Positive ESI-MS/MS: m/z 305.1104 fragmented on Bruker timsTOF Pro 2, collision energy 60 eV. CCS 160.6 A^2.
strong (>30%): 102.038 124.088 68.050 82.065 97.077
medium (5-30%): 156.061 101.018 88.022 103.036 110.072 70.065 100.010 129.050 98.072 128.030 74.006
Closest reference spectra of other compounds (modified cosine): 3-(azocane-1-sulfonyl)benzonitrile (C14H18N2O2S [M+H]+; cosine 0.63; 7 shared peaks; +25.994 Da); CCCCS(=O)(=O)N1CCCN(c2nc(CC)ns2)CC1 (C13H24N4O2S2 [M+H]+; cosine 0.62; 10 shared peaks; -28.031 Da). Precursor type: [M+H]+. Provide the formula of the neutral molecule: C11H20N4O2S2. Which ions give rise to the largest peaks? 102.038 C4H8NS+, 101.018 C3H5N2S+, 100.010 C3H4N2S+, 97.077 C5H9N2+, 88.022 C3H6NS+, 82.065 C5H8N+, 70.065 C4H8N+, 68.050 C4H6N+. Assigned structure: CCCc1nsc(N2CCCN(S(C)(=O)=O)CC2)n1. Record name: 1-methanesulfonyl-4-(3-propyl-1,2,4-thiadiazol-5-yl)-1,4-diazepane.
